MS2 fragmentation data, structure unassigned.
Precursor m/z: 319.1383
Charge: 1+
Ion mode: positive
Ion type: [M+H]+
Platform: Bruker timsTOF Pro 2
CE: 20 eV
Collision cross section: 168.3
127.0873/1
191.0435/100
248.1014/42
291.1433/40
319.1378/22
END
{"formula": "C13H17F3N4O2", "smiles": "CC1C(=O)NCCCN1C(=O)c1cnn(CCC(F)(F)F)c1"}
